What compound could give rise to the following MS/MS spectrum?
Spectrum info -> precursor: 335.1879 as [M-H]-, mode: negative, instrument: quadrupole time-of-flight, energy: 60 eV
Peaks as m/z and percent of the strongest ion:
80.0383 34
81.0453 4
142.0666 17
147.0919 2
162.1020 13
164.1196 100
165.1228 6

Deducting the [M-H]- adduct from the precursor gives 335.1879 + 1.0073 = 336.1952 Da.
Taking C20H24N4O from the 26 candidates at 10 ppm (+0.5 ppm error, RDBE 11).
With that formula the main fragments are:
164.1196 C9H14N3-, loss of C11H9NO
162.1020 C9H12N3-, loss of C11H11NO
142.0666 C10H8N-, loss of C10H15N3O
80.0383 C4H4N2-, loss of C16H19N2O
Structural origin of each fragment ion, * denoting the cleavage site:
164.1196 *N1CCC(Cc2ncc[nH]2)CC1
162.1020 *N1CCC(Cc2ncc[nH]2)CC1
142.0666 *Cc1c[nH]c2c(C)cccc12
80.0383 *Cc1ncc[nH]1
Annotated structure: 1-{4-[(1H-imidazol-2-yl)methyl]piperidin-1-yl}-2-(7-methyl-1H-indol-3-yl)ethan-1-one (C20H24N4O), Cc1cccc2c(CC(=O)N3CCC(Cc4ncc[nH]4)CC3)c[nH]c12
